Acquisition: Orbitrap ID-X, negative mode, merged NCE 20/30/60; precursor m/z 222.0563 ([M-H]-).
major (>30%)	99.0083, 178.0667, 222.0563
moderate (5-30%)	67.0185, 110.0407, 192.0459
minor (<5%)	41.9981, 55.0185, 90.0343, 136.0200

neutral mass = 223.0645
precursor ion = C11H9FNO3-
fragments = 192.0459 C10H7FNO2-; 178.0667 C10H9FNO-; 110.0407 C6H5FN-; 99.0083 C4H3O3-; 67.0185 C4H3O-
neutral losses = CH2O (formaldehyde) to 192.0459; CO2 (carbon dioxide) to 178.0667
diagnostic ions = 41.9981 = cyanate
formula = C11H10FNO3
rdbe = 7
groups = carboxylic acid, lactam, benzene ring, aryl fluoride
smiles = O=C(O)C1CC(=O)N(c2cccc(F)c2)C1
